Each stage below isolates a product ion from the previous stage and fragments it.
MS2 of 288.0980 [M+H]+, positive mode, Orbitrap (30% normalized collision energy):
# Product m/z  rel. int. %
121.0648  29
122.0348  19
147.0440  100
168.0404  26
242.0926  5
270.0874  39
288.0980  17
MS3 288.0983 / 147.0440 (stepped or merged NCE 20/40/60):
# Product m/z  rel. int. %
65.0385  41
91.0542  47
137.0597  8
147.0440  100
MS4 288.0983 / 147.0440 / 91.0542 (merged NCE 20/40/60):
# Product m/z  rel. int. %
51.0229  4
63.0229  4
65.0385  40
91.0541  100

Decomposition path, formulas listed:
C14H14N3O4+, minus C5H7N3O2 gives C9H7O2+, minus C2O2 gives C7H7+
Identify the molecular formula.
C14H13N3O4
Proposed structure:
O=C(O)Cn1ccc(NC(=O)c2ccc3c(c2)CCO3)n1
